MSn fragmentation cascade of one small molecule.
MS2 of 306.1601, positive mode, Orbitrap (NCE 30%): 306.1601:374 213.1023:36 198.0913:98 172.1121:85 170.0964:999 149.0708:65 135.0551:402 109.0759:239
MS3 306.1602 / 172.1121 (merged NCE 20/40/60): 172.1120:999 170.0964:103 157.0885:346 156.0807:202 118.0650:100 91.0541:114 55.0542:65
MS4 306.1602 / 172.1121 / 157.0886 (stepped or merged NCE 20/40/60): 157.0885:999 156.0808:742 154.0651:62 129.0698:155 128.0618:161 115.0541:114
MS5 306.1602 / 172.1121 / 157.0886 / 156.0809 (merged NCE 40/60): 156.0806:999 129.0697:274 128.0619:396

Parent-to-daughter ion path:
C19H20N3O+, minus C7H6N2O gives C12H14N+, minus CH3 gives C11H11N+, minus H gives C11H10N+
Precursor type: [M+H]+
What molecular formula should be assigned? C19H19N3O
Compound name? 2-[1-(4-METHYLPHENYL)-1H-PYRROL-2-YL]-N-[(PYRIDIN-4-YL)METHYL]ACETAMIDE
Connectivity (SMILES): c1cnccc1CNC(=O)Cc1cccn1-c1ccc(C)cc1
